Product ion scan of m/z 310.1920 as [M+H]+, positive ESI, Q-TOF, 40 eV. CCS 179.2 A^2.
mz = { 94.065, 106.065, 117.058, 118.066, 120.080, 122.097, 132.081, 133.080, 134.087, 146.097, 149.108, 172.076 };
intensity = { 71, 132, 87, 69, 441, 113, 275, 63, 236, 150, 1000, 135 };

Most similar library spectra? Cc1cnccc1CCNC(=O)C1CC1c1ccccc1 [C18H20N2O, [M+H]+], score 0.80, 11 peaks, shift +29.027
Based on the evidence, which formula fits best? C19H23N3O
Translate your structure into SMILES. c1ccc2n1CCN(CC(=O)Nc1ccc3c(c1)CCC3)C2C
Compound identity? N-(2,3-dihydro-1H-inden-5-yl)-2-{1-methyl-1H,2H,3H,4H-pyrrolo[1,2-a]pyrazin-2-yl}acetamide
